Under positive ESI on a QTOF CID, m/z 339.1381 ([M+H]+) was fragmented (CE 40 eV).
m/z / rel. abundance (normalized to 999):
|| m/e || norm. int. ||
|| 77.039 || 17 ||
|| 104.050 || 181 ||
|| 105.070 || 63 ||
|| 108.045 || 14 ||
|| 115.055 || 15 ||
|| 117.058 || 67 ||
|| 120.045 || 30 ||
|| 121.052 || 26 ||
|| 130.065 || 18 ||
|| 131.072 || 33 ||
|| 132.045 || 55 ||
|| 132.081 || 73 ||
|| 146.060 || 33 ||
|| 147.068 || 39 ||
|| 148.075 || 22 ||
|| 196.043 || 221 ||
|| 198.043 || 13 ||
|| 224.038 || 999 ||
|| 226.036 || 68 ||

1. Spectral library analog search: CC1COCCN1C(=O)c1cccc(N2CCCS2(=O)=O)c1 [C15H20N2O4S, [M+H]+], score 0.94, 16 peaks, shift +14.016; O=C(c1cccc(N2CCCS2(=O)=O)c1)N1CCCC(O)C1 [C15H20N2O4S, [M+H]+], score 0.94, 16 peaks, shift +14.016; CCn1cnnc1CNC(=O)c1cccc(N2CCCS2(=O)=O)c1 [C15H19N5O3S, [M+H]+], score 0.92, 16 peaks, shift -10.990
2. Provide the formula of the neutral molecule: C16H22N2O4S
3. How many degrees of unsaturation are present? 7
4. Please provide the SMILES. CC1CN(C(=O)c2cccc(N3CCCS3(=O)=O)c2)C(C)CO1
